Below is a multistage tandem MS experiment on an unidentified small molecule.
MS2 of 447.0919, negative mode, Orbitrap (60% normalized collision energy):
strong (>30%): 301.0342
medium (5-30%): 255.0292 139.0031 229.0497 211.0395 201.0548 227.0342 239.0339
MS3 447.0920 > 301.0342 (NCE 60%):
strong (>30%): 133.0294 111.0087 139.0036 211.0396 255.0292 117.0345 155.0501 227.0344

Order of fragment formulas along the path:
C21H19O11- -(C6H10O4)-> C15H9O7-
1. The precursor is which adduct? [M-H]-
2. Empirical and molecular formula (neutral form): C21H20O11
3. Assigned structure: CC1OC(Oc2cc(O)c3c(=O)c(O)c(-c4ccc(O)cc4)oc3c2O)C(O)C(O)C1O
4. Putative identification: Rhodionin
5. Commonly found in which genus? Rhodiola
